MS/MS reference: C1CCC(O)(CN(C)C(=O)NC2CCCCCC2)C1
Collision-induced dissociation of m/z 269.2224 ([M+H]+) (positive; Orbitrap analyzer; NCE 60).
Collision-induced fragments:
m/e | 112.1117 | 81.0695 | 44.0493 | 55.0540 | 79.0539 | 70.0648 | 97.1009
int | 100 | 74 | 50 | 26 | 13 | 9 | 3
